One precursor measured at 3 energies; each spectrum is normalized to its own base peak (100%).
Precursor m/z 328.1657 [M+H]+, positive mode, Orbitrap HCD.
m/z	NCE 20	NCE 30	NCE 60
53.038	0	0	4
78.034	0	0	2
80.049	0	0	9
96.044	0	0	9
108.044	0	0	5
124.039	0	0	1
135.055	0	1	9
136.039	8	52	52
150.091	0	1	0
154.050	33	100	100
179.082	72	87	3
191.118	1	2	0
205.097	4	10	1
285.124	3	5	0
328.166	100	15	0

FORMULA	C18H21N3O3
SMILES	COc1ccccc1N1CCN(C(=O)c2cccn(C)c2=O)CC1
